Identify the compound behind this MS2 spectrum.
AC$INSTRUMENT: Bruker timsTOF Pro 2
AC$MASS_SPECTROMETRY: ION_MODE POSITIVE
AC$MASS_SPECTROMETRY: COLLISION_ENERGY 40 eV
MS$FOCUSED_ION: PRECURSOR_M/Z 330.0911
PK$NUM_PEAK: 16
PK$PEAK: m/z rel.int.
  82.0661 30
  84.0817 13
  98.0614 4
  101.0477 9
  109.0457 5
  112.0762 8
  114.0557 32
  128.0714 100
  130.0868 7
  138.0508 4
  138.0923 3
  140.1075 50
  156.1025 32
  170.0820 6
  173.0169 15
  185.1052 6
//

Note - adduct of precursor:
[M+H]+
Which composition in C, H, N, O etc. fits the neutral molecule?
C15H17ClFNO4
Putative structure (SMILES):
CC(Oc1ccc(F)cc1Cl)C(=O)N1CCC(C(=O)O)CC1
Library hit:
1-[2-(2-chloro-4-fluorophenoxy)propanoyl]piperidine-4-carboxylic acid
